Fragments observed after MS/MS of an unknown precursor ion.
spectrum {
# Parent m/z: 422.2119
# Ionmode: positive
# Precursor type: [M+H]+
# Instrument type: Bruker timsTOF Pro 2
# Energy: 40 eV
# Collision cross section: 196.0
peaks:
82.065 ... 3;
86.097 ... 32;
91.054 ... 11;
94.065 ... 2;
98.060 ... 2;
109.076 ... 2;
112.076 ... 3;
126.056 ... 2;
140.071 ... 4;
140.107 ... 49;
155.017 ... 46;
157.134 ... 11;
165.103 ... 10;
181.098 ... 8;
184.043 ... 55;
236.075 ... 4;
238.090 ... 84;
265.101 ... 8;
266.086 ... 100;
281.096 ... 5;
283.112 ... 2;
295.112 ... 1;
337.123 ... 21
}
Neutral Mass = 421.2035
Precursor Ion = C21H32N3O4S+
Fragments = 337.123 C16H21N2O4S+; 266.086 C13H16NO3S+; 238.090 C12H16NO2S+; 184.043 C8H10NO2S+; 155.017 C7H7O2S+; 140.107 C8H14NO+; 91.054 C7H7+; 86.097 C5H12N+
Neutral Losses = C5H11N (piperidine) to 337.123
Formula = C21H31N3O4S
Smiles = Cc1ccc(S(=O)(=O)N2CCC(C(=O)NCCC(=O)N3CCCCC3)CC2)cc1
Name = 1-(4-methylbenzenesulfonyl)-N-[3-oxo-3-(piperidin-1-yl)propyl]piperidine-4-carboxamide
